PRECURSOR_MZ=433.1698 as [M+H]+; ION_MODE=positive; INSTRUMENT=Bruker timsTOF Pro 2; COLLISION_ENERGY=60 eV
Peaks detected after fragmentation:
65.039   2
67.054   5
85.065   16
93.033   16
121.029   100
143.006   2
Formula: C23H26ClFN2O3
Groups: amide; tertiary amine; benzene ring; piperazine; aryl fluoride; aryl chloride
Smiles: O=C(c1ccc(OCC2CCCO2)cc1)N1CCN(Cc2c(F)cccc2Cl)CC1
